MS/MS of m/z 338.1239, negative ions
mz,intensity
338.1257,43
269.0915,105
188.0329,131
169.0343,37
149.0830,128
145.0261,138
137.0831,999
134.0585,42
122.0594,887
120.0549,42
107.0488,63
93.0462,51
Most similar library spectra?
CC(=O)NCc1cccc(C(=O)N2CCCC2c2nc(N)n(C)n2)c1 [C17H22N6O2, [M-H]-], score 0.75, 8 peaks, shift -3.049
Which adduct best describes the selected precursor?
[M-H]-
Which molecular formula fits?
C15H16F3N5O
Annotated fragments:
188.0329 C8H5F3NO-; 149.0830 C7H9N4-; 145.0261 C7H4F3-; 137.0831 C6H9N4-; 93.0462 C5H5N2-
To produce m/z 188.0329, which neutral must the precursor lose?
C7H10N4
Substructures:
amide; benzene ring; pyrrolidine; aryl fluoride
Structure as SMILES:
Cn1nc(C2CCCN2C(=O)c2ccc(F)c(C(F)F)c2)nc1N
Which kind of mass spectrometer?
Bruker timsTOF Pro 2
Energy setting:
40 eV
CCS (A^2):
174.6
